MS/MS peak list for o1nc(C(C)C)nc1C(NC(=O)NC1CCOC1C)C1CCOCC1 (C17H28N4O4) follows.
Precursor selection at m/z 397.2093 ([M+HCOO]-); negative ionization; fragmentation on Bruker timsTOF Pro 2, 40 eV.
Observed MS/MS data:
80.050;63[C5H6N-] 82.067;221[C5H8N-] 108.046;29[C6H6NO-] 110.061;665[C6H8NO-] 112.077;999[C6H10NO-] 125.074;140 128.072;92[C6H10NO2-] 155.083;694[C7H11N2O2-] 239.141;755[C12H19N2O3-].
Ion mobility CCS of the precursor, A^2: 201.2
